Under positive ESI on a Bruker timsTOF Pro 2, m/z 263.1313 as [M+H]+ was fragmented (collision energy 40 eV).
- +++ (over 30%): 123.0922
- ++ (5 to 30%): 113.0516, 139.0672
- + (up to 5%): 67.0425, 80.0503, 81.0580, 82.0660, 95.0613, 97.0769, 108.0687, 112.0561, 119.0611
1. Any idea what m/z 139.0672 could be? C7H8FN2+
2. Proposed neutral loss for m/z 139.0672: C6H8N2O
3. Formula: C13H15FN4O
4. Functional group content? amide; pyridine; pyrazole; aryl fluoride
5. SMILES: n1c(C)cc(C)n1C(C)C(=O)Nc1ccncc1F
